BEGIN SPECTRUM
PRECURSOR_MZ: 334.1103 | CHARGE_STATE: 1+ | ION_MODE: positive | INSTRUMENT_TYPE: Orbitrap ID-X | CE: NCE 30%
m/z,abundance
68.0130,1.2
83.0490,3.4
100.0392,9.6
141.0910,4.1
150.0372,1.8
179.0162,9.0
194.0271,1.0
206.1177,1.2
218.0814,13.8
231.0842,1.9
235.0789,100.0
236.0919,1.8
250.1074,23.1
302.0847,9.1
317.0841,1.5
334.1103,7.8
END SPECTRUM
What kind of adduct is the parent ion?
[M+H]+
Peak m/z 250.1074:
C13H16NO4+
Deduce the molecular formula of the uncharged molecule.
C17H19NO4S
Anyone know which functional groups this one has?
ester, ketone, methoxy, thiophene
Can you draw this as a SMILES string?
COC(=O)C1=C(N)OC2=C(C(=O)CC(C)(C)C2)C1c1cccs1
